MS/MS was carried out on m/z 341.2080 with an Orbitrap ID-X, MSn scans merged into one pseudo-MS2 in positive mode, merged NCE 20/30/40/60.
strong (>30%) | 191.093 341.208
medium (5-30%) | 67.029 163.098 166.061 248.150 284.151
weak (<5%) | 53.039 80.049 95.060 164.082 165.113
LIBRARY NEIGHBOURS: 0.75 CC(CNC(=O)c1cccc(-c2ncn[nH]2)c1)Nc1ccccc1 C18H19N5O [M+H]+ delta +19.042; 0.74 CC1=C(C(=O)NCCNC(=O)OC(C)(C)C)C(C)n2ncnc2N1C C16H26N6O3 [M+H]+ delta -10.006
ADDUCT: [M+H]+
CANDIDATE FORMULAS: C18H24N6O (-1.3 ppm), C15H33O6P (-2.2 ppm), C16H33ClO5 (-2.7 ppm), C15H25FN6O2 (-4.6 ppm); 17 CHNOPSFCl formulas within 5 ppm
FORMULA: C18H24N6O
FRAGMENTS: 284.151 C15H18N5O+, 248.150 C12H18N5O+, 191.093 C9H11N4O+, 165.113 C8H13N4+, 163.098 C8H11N4+
GROUPS: tertiary amine; urea; benzene ring; piperazine; pyrimidine
SMILES: Cc1nc(N2CCN(C)CC2)nc(C)c1NC(=O)Nc1ccccc1
